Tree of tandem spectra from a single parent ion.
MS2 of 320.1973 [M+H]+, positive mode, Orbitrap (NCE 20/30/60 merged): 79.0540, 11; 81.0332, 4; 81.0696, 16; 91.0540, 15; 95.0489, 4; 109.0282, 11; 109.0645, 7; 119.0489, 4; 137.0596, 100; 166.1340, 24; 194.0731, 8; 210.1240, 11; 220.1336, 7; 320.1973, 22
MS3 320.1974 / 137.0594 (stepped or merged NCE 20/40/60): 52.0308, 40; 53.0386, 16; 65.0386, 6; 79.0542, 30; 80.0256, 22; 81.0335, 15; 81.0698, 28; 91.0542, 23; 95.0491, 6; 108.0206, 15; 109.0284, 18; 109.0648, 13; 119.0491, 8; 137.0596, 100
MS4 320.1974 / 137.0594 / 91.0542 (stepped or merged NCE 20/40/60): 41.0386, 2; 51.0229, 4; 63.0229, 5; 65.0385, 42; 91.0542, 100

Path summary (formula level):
C17H26N3O3+, minus C9H17N3O gives C8H9O2+, minus CH2O2 gives C7H7+
- What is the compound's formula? C17H25N3O3
- Report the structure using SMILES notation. C1(=O)NCCCN1C1CCN(C(=O)c2ccoc2CCC)CC1
